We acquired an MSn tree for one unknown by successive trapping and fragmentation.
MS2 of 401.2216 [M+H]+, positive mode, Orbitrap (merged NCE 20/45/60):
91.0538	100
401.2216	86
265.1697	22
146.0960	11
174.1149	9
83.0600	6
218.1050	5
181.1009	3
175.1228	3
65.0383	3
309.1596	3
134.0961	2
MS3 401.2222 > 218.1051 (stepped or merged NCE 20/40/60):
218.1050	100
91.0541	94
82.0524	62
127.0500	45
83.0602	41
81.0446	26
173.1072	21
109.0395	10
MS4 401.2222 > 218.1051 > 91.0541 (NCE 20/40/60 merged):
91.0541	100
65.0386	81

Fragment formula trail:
C26H29N2O2+ -(C14H15)-> C12H14N2O2+ -(C5H7N2O2)-> C7H7+
Formula	C26H28N2O2
Name	Benzyl (R)-1,4-dibenzylpiperazine-2-carboxylate
Smiles	C1(C(=O)OCc2ccccc2)CN(Cc2ccccc2)CCN1Cc1ccccc1
